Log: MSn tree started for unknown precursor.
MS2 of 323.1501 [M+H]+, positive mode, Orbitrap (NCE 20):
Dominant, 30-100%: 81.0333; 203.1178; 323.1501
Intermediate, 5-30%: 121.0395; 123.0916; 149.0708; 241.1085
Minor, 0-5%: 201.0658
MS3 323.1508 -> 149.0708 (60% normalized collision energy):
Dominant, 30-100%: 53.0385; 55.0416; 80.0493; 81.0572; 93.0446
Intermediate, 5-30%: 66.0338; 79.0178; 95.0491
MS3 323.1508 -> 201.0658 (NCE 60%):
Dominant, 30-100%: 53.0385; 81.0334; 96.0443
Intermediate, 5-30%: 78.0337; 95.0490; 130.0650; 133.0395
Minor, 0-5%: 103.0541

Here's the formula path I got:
C18H19N4O2+ -(C10H10N2O)-> C8H9N2O+
C18H19N4O2+ -(C7H10N2)-> C11H9N2O2+
1. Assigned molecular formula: C18H18N4O2
2. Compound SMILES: C1CCc2nn(C)c(C(=O)N(Cc3ccco3)c3ccccn3)c21
